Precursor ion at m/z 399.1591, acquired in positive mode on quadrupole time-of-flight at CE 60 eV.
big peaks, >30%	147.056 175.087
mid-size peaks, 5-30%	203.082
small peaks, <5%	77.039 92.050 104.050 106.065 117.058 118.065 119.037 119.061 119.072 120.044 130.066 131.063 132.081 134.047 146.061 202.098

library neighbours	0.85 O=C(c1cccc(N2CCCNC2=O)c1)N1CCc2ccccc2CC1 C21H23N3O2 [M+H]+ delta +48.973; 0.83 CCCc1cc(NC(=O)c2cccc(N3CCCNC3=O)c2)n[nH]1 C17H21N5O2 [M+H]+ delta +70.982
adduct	[M+H]+
neutral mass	398.1510
candidate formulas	C19H28ClN2O3P (-2.0 ppm), C21H23ClN4O2 (+2.2 ppm), C14H27F4O6P (+9.3 ppm); 136 CHNOPSFCl formulas within 10 ppm
formula	C21H23ClN4O2
fragments	203.082 C11H11N2O2+; 202.098 C11H12N3O+; 175.087 C10H11N2O+; 147.056 C8H7N2O+; 118.065 C8H8N+
smiles	C1(c2cccc(Cl)c2)CN(C(=O)c2cccc(N3CCCNC3=O)c2)CCN1
